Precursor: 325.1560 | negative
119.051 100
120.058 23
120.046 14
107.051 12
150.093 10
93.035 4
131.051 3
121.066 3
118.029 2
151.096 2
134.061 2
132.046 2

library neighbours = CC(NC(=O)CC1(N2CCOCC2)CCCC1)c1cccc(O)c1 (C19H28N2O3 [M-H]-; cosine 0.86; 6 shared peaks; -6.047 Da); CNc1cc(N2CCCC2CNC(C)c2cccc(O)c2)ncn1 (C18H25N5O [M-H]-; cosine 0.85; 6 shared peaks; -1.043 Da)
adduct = [M-H]-
neutral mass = 326.1630
candidate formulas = C19H22N2O3 (+0.7 ppm), C16H32Cl2S (+9.5 ppm), C11H23FN4O6 (+9.5 ppm); 41 CHNOPSFCl formulas within 10 ppm
formula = C19H22N2O3
fragments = 150.093 C9H12NO-, 119.051 C8H7O-, 107.051 C7H7O-, 93.035 C6H5O-
groups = phenol; urea; benzene ring
smiles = Cc1ccc2c(c1)C(NC(=O)N(C)C(C)c1cccc(O)c1)CO2
instrument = Bruker timsTOF Pro 2
collision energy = 60 eV
ccs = 176.9
